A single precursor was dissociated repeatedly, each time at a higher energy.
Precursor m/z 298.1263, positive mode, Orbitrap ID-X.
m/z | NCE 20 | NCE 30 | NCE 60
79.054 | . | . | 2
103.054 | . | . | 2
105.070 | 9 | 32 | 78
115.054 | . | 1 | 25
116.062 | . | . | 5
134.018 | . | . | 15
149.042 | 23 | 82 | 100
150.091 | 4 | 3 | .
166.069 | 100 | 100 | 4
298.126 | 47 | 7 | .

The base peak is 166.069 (C9H12NS+) when the collision energy is low and 149.042 (C9H9S+) when it is high.
Question: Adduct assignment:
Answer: [M+H-H2O]+
Question: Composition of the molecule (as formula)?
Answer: C18H21NO2S
Question: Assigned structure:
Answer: Cc1cccc(CC(=O)NCC2(O)CCCc3sccc32)c1
Question: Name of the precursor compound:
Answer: N-[(4-hydroxy-4,5,6,7-tetrahydro-1-benzothiophen-4-yl)methyl]-2-(3-methylphenyl)acetamide
